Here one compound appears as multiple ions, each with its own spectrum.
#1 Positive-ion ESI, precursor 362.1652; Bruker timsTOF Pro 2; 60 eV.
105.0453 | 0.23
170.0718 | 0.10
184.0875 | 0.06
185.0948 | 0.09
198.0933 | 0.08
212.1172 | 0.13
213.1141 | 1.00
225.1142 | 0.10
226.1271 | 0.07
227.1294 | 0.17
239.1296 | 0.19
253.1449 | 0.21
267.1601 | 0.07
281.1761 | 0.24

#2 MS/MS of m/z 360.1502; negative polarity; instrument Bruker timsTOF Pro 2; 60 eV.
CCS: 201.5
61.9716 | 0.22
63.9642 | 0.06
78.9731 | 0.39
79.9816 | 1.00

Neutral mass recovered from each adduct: 361.1579 from 362.1652 as [M+H]+, 361.1575 from 360.1502 as [M-H]-.
FORMULA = C17H23N5O2S
FRAGMENTS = from the [M+H]+ precursor, 281.1761 C17H21N4+; 253.1449 C15H17N4+; 239.1296 C14H15N4+; 213.1141 C12H13N4+; 105.0453 C6H5N2+
SMILES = CCc1cc(N2CCC(CS(N)(=O)=O)CC2)nc(-c2ccncc2)n1
